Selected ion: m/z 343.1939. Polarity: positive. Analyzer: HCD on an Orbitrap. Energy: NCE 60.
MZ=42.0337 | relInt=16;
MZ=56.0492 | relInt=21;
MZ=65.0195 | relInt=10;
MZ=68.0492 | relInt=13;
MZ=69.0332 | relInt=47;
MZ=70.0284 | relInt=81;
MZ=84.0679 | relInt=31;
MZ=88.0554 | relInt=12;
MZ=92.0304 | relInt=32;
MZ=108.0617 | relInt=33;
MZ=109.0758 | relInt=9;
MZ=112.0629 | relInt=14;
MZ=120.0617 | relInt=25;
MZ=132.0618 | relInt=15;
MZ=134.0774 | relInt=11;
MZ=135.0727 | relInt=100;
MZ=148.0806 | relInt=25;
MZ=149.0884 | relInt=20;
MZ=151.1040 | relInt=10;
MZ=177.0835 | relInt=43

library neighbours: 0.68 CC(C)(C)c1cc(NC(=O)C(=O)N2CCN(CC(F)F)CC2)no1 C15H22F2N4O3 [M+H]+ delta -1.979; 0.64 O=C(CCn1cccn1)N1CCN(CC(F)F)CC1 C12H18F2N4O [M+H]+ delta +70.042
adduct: [M+H]+
neutral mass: 342.1867
formula: C16H24F2N4O2
fragments: 177.0835 C7H11F2N2O+, 148.0806 C6H10F2N2+, 135.0727 C5H9F2N2+, 108.0617 C4H8F2N+, 92.0304 C3H4F2N+, 84.0679 C4H8N2+, 70.0284 C3H4NO+, 69.0332 C4H5O+
smiles: CCn1nccc1C1OCCC1C(=O)N1CCN(CC(F)F)CC1
